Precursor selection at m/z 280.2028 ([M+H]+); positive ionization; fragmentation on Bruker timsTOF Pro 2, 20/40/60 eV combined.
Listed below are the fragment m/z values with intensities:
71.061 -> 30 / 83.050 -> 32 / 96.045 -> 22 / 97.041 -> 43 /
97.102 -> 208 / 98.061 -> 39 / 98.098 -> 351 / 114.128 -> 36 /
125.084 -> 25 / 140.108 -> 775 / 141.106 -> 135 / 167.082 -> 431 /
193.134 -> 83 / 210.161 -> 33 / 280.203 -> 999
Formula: C15H25N3O2
Name: 2,2,4-trimethyl-N-[(2-propyl-1,3-oxazol-5-yl)methyl]pyrrolidine-1-carboxamide
Smiles: C(CC)c1ncc(CNC(=O)N2CC(C)CC2(C)C)o1
